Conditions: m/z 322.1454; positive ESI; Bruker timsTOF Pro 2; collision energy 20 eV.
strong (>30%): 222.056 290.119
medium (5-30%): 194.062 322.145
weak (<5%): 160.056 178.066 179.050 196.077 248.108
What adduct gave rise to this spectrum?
[M+H]+
Which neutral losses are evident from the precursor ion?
CH4O (methanol) to 290.119
Based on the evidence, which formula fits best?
C17H20FNO4
Deduced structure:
COC1(CC(=O)N2CCc3cc(F)c(C(=O)O)cc3C2)CCC1
